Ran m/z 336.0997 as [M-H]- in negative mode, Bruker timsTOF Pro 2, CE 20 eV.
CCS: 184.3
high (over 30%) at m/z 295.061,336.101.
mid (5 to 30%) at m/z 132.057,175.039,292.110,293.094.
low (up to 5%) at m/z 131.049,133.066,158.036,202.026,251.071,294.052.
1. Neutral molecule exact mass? 337.1063
2. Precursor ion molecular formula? C18H14N3O4-
3. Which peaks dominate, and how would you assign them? 295.061 C15H9N3O4-, 292.110 C17H14N3O2-, 202.026 C9H4N3O3-, 133.066 C9H9O-, 132.057 C7H6N3-
4. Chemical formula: C18H15N3O4
5. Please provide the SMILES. C=CCOc1ccc(C(=O)Nc2cccc(-c3noc(=O)[nH]3)c2)cc1
